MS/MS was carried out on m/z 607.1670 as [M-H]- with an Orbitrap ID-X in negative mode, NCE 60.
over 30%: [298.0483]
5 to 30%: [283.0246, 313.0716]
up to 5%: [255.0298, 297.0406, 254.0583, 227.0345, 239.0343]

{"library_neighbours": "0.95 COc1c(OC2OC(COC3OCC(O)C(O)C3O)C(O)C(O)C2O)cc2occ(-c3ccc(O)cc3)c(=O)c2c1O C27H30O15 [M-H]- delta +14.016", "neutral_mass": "608.1741", "formula": "C28H32O15", "fragments": "313.0716 C17H13O6-; 298.0483 C16H10O6-", "class": "Isoflavonoids", "np_class": "Shikimates and Phenylpropanoids; Isoflavonoids; Isoflavones", "groups": "phenol, alcohol, methoxy, glycoside, benzene ring", "name": "Kakkalide", "smiles": "COc1ccc(-c2coc3cc(OC4OC(COC5OCC(O)C(O)C5O)C(O)C(O)C4O)c(OC)c(O)c3c2=O)cc1", "main_family": "Fabaceae"}
